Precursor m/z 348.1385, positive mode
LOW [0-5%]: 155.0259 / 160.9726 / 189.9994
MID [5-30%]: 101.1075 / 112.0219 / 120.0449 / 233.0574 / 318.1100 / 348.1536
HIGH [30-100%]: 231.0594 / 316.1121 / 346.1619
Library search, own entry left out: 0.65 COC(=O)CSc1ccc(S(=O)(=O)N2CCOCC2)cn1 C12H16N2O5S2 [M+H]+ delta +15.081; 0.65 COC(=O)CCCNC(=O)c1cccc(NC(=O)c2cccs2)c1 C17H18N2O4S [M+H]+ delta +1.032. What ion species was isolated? [M+H]+. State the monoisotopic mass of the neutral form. 347.1304. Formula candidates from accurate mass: C25H17NO (+0.6 ppm), C17H21N3O3S (+2.5 ppm), C10H18FN9O2S (+6.9 ppm); 73 CHNOPSFCl formulas within 10 ppm. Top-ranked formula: C17H21N3O3S. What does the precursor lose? CH4O (methanol) to 316.1121. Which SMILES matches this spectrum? COC1CN(C(=O)c2cccc(NCc3nc(C)cs3)c2)CCO1. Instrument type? Bruker timsTOF Pro 2. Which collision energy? 20 eV. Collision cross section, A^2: 178.7.
